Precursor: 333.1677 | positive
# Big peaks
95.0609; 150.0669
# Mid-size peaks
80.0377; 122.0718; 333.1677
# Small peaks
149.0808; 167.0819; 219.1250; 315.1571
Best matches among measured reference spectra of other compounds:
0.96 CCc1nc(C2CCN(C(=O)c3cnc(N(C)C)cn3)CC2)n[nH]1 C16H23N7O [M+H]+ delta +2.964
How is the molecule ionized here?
[M+H]+
Monoisotopic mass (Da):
332.1597
Top-ranked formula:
C15H20N6O3
Peak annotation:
150.0669 C7H8N3O+; 122.0718 C6H8N3+; 95.0609 C5H7N2+; 80.0377 C4H4N2+
Give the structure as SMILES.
CN(C)c1cnc(C(=O)NC2COCC2Oc2cnn(C)c2)cn1
Instrument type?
Bruker timsTOF Pro 2
CE:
20/40/60 eV combined
Collision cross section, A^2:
176.5
